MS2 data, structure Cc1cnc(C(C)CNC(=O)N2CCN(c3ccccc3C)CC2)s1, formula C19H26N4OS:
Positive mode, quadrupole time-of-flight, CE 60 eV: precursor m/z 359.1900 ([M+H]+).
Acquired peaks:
m/z        intensità  assegnazione
140.054    100        C7H10NS+
127.046    30         C6H9NS+
126.038    26         C6H8NS+
112.023    24         C5H6NS+
134.098    20         C9H12N+
183.060    16         C8H11N2OS+
73.011     11
119.074    8          C8H9N+
118.066    5          C8H8N+
177.140    4          C11H17N2+
100.022    4          C4H6NS+
120.081    3          C8H10N+
132.082    3          C9H10N+
91.055     3          C7H7+
117.058    3          C8H7N+
